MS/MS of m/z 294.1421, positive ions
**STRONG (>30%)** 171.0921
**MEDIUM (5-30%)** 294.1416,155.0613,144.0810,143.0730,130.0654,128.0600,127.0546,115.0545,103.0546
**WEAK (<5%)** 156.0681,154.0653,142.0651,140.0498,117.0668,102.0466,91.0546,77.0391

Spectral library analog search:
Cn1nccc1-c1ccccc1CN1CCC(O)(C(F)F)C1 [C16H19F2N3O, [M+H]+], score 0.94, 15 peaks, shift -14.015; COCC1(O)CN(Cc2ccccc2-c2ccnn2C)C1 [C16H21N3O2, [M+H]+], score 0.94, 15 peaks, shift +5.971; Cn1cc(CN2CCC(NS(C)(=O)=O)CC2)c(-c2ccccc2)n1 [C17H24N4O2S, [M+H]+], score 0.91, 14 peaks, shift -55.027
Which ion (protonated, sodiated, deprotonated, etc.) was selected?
[M+H]+
Possible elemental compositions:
C10H23N5OS2 (+1.4 ppm), C15H17F2N3O (+2.9 ppm), C9H19N5O6 (+4.4 ppm), C8H20N7O3P (-5.8 ppm), C18H16FN3 (+6.8 ppm); 21 CHNOPSFCl formulas within 10 ppm
Formula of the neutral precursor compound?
C15H17F2N3O
Calculated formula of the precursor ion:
C15H18F2N3O+
Which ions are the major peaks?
171.0921 C11H11N2+, 144.0810 C10H10N+, 143.0730 C10H9N+, 130.0654 C9H8N+, 115.0545 C9H7+
Hallmark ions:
77.0391 = phenyl
Substructures:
alcohol; tertiary amine; benzene ring; pyrazole
Proposed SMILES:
Cn1nccc1-c1ccccc1CN1CC(O)(C(F)F)C1
Which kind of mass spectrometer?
Bruker timsTOF Pro 2
CE:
stepped 20/40/60 eV
